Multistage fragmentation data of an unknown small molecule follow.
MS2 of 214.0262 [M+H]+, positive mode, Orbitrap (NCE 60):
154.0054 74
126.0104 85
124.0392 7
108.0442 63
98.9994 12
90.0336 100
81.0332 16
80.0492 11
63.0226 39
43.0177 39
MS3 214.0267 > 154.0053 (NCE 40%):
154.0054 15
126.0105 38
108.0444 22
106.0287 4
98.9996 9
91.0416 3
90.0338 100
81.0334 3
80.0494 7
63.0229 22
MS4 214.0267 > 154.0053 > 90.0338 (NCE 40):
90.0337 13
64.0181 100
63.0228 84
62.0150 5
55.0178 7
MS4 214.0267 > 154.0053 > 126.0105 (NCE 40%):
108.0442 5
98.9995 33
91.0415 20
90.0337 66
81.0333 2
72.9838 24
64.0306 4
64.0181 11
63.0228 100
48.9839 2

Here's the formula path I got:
C9H9ClNO3+ -(C2H4O2)-> C7H5ClNO+ -(CHClO)-> C6H4N+
C9H9ClNO3+ -(C2H4O2)-> C7H5ClNO+ -(CO)-> C6H5ClN+
FORMULA	C9H8ClNO3
NAME	2-(acetylamino)-3-chlorobenzoic acid
SMILES	CC(=O)Nc1c(Cl)cccc1C(=O)O
